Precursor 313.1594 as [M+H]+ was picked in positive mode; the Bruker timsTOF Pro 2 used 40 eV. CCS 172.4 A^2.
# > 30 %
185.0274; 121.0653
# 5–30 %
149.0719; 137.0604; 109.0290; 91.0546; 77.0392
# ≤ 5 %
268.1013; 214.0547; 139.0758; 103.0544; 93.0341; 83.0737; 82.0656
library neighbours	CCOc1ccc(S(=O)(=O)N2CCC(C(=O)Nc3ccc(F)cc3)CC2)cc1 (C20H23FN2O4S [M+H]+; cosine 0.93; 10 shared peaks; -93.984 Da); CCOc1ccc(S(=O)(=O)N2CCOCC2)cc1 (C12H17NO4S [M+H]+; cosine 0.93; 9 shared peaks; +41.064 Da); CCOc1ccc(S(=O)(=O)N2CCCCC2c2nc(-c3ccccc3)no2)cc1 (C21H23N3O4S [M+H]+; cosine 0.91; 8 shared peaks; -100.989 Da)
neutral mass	312.1508
formula	C15H24N2O3S
precursor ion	C15H25N2O3S+
smiles	CCOc1ccc(S(=O)(=O)N2CCCC(N(C)C)C2)cc1
